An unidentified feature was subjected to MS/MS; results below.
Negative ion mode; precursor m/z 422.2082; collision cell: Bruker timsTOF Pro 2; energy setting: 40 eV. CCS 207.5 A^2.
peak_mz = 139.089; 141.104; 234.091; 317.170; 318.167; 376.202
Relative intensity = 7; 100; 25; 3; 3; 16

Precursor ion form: [M+HCOO]-. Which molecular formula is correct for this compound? C23H27N3O2. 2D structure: CC(=O)NC1CCCN(C(=O)CN2CCc3c(-c4ccccc4)cccc32)C1.
